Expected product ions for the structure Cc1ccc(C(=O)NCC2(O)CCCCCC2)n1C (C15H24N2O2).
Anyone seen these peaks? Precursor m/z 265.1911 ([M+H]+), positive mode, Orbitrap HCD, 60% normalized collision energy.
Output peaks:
M/Z: 122.0596 96.0804 95.0488 94.0648 67.0539 53.0384
Abund: 100 3 2 11 16 9
